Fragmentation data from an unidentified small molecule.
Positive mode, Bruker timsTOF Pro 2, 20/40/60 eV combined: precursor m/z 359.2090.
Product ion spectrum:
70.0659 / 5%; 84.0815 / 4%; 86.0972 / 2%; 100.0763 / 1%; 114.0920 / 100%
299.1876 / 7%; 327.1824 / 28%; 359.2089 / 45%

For [M+H]+ the neutral molecule weighs 359.2090 - 1.0073 = 358.2017.
A 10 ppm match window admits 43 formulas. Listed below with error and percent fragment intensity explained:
C16H27FN4O4 +0.3 ppm, 100%
C17H31N2O4P -1.2 ppm, 100%
C19H26N4O3 +3.4 ppm, 100%
Rather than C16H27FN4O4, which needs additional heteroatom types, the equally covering C19H26N4O3 is selected (+3.4 ppm, RDBE 9).
Peak-by-peak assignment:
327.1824 C18H23N4O2+, loss of methanol (CH4O)
299.1876 C17H23N4O+, loss of C2H4O2
114.0920 C6H12NO+, loss of C13H15N3O2
84.0815 C5H10N+, loss of C14H17N3O3
70.0659 C4H8N+, loss of C15H19N3O3
Possible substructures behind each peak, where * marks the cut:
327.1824 *C(C)(C(=O)Nc1cnn(CCN2CCOCC2)c1)c1ccccc1
114.0920 *CCN1CCOCC1
Solution: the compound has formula C19H26N4O3 and SMILES O=C(Nc1cnn(CCN2CCOCC2)c1)C(C)(OC)c1ccccc1.
